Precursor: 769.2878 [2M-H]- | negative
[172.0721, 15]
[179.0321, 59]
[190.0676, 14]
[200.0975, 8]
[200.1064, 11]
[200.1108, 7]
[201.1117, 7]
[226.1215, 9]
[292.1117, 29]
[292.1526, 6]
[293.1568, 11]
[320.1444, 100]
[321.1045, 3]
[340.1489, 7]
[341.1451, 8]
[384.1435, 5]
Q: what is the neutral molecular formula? C22H21F2NO3. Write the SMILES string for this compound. O=C(C1CC1c1cc(F)ccc1F)N1CCC(C(=O)O)(c2ccccc2)CC1. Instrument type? Bruker timsTOF Pro 2. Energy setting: 60 eV. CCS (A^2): 281.3.
